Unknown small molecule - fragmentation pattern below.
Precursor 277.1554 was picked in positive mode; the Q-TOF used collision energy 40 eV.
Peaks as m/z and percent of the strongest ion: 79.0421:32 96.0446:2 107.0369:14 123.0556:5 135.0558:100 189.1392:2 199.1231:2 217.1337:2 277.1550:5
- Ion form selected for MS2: [M+H]+
- What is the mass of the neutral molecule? 276.1474
- Formula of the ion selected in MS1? C15H21N2O3+
- Main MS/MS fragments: 135.0558 C7H7N2O+, 123.0556 C6H7N2O+, 107.0369 C6H5NO+, 79.0421 C5H5N+
- The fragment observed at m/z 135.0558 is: C7H7N2O+
- Which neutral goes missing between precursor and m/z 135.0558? C8H14O2
- Molecular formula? C15H20N2O3
- Equivalents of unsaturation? 7
- Substructures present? ester; amide; methoxy; pyridine
- Annotation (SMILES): c1cnccc1C(=O)NCC1(C(=O)OC)CCCCC1
